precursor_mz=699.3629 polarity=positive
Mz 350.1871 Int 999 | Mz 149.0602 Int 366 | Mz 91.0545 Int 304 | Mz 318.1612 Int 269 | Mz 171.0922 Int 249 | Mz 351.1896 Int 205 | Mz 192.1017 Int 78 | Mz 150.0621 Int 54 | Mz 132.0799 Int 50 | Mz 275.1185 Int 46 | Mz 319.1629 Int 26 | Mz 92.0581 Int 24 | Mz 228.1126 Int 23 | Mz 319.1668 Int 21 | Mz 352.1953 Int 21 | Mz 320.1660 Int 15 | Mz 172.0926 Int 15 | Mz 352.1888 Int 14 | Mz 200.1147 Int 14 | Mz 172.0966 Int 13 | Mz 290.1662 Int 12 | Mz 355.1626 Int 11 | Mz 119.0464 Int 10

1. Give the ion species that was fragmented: [2M+H]+
2. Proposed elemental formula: C21H23N3O2
3. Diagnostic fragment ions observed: 91.0545 = benzyl/tropylium
4. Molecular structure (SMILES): COCc1ccc(C(=O)N(C)Cc2cnn(Cc3ccccc3)c2)cc1
5. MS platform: Bruker timsTOF Pro 2
6. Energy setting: stepped 20/40/60 eV
7. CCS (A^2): 269.1
